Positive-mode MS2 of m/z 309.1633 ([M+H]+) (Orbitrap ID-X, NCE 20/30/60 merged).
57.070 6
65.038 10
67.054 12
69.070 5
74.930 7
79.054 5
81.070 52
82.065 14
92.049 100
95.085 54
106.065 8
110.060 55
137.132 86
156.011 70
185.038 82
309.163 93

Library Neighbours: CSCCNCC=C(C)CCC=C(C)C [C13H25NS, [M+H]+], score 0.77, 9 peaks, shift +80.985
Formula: C16H24N2O2S
Class: Benzene and substituted derivatives / Benzenesulfonamides
Groups: aniline nitrogen; sulfonamide; benzene ring; pyrrolidine
Smiles: CC1(C)CC2CC(C)(CN2S(=O)(=O)c2cccc(N)c2)C1
